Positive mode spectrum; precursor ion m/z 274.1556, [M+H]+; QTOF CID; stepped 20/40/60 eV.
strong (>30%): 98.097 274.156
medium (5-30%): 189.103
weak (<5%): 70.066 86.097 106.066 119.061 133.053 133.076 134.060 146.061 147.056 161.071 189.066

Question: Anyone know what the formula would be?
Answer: C15H19N3O2
Question: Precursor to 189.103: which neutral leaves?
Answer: C4H7NO
Question: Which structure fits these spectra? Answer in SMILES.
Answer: CCN(CC(=O)Nc1ccc2c(c1)CC(=O)N2)C1CC1
